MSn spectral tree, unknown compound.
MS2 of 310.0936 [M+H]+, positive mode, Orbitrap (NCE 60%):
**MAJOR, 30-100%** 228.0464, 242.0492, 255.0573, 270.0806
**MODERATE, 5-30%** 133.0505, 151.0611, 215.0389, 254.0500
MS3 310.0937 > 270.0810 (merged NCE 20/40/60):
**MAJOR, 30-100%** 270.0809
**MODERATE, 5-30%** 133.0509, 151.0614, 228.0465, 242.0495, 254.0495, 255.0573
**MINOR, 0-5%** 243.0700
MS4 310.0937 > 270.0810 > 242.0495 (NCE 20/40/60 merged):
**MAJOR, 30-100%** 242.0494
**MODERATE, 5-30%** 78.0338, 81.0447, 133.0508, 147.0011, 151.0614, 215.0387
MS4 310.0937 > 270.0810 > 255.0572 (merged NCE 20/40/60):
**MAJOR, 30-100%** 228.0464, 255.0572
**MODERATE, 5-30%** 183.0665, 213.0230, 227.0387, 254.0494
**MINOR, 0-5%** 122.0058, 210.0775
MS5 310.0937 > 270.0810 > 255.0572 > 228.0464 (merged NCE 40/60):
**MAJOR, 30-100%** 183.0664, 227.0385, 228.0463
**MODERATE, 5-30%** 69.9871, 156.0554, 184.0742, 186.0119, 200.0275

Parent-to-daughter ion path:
C13H14F2N5S+ -(F2H2)-> C13H12N5S+ -(C2H4)-> C11H8N5S+
C13H14F2N5S+ -(F2H2)-> C13H12N5S+ -(CH3)-> C12H9N5S+ -(CHN)-> C11H8N4S+
1. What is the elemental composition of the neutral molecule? C13H13F2N5S
2. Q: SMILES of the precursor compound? CCc1cc2c(Nc3cnn(C)c3C(F)F)ncnc2s1
